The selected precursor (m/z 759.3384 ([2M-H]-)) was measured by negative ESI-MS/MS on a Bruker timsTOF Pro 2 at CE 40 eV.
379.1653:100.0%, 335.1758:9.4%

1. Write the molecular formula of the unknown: C22H24N2O4
2. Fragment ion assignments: 379.1653 C22H23N2O4-, 335.1758 C21H23N2O2-
3. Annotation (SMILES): O=C(CCc1ccc(C(=O)O)cc1)NC1CCN(C(=O)c2ccccc2)CC1
